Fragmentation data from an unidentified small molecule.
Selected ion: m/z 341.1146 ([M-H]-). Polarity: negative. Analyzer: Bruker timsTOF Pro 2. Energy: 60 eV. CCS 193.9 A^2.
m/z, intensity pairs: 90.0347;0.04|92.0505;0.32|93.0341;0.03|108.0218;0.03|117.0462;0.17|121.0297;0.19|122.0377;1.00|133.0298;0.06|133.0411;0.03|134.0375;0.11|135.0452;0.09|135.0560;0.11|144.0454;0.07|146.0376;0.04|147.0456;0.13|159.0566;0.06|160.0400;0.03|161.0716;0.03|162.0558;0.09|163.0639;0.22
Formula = C18H18N2O5
Smiles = COc1cccc2c1OCC(NC(=O)c1ccc(C(=O)O)c(C)n1)C2
